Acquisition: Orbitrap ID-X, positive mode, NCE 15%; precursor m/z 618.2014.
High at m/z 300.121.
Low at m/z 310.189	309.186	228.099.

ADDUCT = [M+NH4]+
FORMULA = C26H25F9N2O4
NAME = Torcetrapib
SMILES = FC(F)(F)c1ccc2c(c1)C(N(Cc1cc(C(F)(F)F)cc(C(F)(F)F)c1)C(=O)OC)CC(CC)N2C(=O)OCC
